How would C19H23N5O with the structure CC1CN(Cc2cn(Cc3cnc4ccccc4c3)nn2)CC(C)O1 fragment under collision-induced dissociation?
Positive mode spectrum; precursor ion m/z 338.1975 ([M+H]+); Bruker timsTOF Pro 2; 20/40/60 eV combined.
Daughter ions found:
Mass, I(rel)
142.0662, 100
338.1984, 68
115.0552, 39
195.0925, 25
310.1927, 20
128.1081, 16
124.1004, 12
168.1265, 10
167.0732, 9
194.0846, 8
116.0538, 7
168.0798, 6
140.0512, 4
193.0775, 4
83.0617, 3
82.0537, 3
128.0504, 2
123.0928, 2
169.0784, 2
